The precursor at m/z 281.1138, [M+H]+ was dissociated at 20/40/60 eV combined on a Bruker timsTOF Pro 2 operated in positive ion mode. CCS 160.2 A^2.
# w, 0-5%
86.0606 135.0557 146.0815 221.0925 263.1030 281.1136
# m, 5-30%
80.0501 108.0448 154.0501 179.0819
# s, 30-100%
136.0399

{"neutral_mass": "280.1059", "precursor_ion": "C13H17N2O5+", "formula": "C13H16N2O5", "rdbe": "7", "smiles": "C(=O)(O)CC1COCCN1C(=O)c1ccc(C)[nH]c1=O"}
